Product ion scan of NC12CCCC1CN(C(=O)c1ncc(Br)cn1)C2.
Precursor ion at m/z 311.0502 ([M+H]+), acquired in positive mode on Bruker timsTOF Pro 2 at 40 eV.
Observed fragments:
strong (>30%): 81.070 93.070 110.097 156.940 184.935
medium (5-30%): 77.039 79.055 91.054 109.088 201.961 236.978 294.025
CCS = 159.4
